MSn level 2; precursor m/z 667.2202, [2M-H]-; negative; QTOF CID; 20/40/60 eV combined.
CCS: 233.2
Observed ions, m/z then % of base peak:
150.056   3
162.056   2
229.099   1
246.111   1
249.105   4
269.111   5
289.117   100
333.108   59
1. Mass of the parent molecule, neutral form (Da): 334.1140
2. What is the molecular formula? C14H17F3N2O4
3. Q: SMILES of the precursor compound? O=C1C(NC(=O)C2(C(=O)O)CC=CC2)CCCN1CC(F)(F)F
